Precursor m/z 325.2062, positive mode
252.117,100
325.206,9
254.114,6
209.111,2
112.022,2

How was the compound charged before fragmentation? [M+H]+
Composition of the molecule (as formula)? C16H28N4OS
Formula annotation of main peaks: 252.117 C12H18N3OS+
What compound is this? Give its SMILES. Cc1nc(CN2CCC(CNC(=O)NC(C)(C)C)CC2)cs1
Instrument: Bruker timsTOF Pro 2
Collision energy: 20 eV
Collision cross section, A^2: 178.5
